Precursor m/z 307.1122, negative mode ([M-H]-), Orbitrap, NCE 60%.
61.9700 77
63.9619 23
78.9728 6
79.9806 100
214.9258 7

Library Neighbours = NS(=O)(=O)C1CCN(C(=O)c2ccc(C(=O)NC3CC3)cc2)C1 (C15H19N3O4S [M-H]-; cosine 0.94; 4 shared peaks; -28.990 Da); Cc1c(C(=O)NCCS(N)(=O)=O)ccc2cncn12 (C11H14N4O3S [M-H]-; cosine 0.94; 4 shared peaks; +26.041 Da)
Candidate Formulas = C15H20N2O3S (0.0 ppm), C15H17F5O (-1.6 ppm), C10H20F4N2O2S (+4.3 ppm); 18 CHNOPSFCl formulas within 5 ppm
Formula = C15H20N2O3S
Fragments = 79.9806 H2NO2S-, 78.9728 HNO2S-, 63.9619 O2S-, 61.9700 NOS-
Smiles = C1CC1(C(=O)N1CCC(S(N)(=O)=O)C1)c1cccc(C)c1
Name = 1-[1-(3-methylphenyl)cyclopropanecarbonyl]pyrrolidine-3-sulfonamide
